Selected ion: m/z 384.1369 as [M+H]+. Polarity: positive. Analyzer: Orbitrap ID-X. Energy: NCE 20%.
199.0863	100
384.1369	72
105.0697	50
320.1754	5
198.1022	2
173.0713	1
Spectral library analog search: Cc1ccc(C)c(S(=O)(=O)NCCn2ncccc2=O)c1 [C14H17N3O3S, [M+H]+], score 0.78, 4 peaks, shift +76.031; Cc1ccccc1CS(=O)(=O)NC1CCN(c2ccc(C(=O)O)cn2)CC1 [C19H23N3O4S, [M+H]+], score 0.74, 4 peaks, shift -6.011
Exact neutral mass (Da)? 383.1304
Assigned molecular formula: C20H21N3O3S
Suggested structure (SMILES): O=c1ccc(-c2ccccc2)nn1CCNS(=O)(=O)CCc1ccccc1
